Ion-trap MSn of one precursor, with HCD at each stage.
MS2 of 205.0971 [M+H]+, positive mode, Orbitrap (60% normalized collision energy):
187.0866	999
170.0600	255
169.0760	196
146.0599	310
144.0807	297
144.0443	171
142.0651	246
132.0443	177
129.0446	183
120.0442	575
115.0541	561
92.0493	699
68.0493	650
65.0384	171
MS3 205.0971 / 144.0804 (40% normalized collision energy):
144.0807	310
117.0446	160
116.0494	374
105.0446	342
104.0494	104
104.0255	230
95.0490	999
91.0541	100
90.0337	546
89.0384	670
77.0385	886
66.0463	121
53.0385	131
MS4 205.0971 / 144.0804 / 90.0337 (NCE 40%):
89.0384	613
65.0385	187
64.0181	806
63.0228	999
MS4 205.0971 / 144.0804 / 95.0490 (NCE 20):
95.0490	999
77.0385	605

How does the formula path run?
C11H13N2O2+, minus CH3NO2 gives C10H10N+, minus C4H6 gives C6H4N+
- Formula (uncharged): C11H12N2O2
- Compound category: Diazanaphthalenes
- Which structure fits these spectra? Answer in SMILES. OCCCc1nc(O)c2ccccc2n1
- Which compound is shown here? Pegamine
